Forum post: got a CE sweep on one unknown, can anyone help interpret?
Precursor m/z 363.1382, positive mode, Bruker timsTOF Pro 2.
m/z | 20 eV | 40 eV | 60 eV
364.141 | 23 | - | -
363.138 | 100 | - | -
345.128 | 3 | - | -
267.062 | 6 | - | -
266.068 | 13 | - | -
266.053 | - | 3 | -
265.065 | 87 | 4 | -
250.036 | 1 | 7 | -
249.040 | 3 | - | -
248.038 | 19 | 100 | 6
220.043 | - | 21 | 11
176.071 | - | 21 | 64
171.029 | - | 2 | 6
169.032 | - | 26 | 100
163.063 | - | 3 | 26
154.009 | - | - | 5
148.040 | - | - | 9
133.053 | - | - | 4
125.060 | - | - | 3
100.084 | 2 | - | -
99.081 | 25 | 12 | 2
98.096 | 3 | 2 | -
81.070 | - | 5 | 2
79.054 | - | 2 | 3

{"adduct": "[M+H]+", "fragments": "265.065 C12H13N2O3S+, 248.038 C12H10NO3S+, 220.043 C11H10NO2S+, 99.081 C6H11O+", "formula": "C18H22N2O4S", "smiles": "CC1(CNC(=O)c2csc(-c3ccc(OC)c(OC)c3)n2)CCCO1"}
